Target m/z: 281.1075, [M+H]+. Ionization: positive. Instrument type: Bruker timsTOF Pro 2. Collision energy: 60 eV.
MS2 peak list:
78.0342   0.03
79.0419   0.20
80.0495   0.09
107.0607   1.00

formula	C12H16N4O2S
smiles	CC(C)n1cc(S(=O)(=O)N(C)c2cccnc2)cn1
